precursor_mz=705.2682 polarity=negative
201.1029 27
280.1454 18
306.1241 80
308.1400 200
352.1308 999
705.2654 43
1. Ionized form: [2M-H]-
2. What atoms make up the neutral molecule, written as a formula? C19H19N3O4
3. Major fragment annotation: 352.1308 C19H18N3O4-, 308.1400 C18H18N3O2-, 306.1241 C18H16N3O2-
4. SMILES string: O=C(Nc1cccc(C(=O)N2CCCCC2C(=O)O)c1)c1cccnc1
5. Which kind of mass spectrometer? Bruker timsTOF Pro 2
6. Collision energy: 20/40/60 eV combined
7. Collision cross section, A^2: 248.9
